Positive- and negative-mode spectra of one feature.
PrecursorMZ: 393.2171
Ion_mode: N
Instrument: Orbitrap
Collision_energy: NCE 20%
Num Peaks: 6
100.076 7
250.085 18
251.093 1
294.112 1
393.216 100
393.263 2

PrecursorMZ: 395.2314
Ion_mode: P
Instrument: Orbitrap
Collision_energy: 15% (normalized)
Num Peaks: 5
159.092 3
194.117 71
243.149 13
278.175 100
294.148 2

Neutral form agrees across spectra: 394.2244 from 393.2171 as [M-H]-; 394.2241 from 395.2314 as [M+H]+.
FORMULA: C24H30N2O3
FRAGMENTS: from the [M+H]+ precursor, 278.175 C16H24NO3+, 243.149 C15H19N2O+, 194.117 C11H16NO2+
SMILES: CCOc1ccc(C(CNC(=O)CC(C)C)c2c[nH]c3ccccc23)cc1OC
